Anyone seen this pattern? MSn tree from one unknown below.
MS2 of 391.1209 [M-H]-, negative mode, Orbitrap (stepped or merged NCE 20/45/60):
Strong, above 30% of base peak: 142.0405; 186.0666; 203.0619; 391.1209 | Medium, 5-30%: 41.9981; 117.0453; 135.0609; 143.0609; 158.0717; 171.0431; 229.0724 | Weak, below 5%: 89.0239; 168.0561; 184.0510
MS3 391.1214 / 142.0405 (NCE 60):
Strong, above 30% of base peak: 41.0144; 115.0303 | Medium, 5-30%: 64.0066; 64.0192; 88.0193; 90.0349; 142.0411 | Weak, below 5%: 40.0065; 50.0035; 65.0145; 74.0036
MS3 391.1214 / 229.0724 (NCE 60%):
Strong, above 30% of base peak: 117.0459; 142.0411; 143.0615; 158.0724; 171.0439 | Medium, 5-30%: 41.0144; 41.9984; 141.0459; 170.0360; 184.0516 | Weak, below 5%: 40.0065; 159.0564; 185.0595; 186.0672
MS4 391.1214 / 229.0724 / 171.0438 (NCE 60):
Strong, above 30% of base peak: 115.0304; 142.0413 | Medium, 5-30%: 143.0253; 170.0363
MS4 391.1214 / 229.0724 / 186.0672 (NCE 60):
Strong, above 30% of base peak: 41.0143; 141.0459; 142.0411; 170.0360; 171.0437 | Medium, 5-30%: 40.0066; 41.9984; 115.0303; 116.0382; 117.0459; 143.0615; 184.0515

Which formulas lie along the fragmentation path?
C21H16FN4O3-, minus C10H7FO gives C11H9N4O2-, minus CHNO gives C10H8N3O-
1. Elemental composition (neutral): C21H17FN4O3
2. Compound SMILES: c1cc(F)ccc1C1CC1c1nc(-c2cccc(C3(C)NC(=O)NC3=O)c2)no1
